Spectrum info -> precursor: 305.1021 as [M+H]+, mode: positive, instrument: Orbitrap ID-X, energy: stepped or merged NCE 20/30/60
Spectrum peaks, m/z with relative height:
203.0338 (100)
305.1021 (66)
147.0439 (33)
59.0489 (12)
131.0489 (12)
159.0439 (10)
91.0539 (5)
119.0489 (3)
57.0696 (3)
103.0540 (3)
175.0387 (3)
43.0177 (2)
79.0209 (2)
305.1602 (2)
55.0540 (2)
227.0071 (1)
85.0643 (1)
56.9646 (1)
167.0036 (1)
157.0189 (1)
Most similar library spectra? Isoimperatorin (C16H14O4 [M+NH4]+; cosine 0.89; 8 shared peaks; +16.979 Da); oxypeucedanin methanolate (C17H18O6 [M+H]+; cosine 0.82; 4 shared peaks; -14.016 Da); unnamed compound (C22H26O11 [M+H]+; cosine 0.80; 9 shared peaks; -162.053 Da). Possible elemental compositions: C16H16O6 (+0.4 ppm), C7H18F2N6OS2 (-1.1 ppm), C8H14FN8O2P (-4.3 ppm), C9H14ClFN8O (-4.9 ppm), C17H17FO2S (+4.9 ppm); 31 CHNOPSFCl formulas within 5 ppm. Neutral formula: C16H16O6. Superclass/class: Phenylpropanoids and polyketides > Coumarins and derivatives. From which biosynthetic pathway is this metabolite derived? Shikimates and Phenylpropanoids > Coumarins. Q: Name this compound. Oxypeucedanin. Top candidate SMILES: CC(C)(O)C(O)COc1c2ccoc2cc2oc(=O)ccc12.
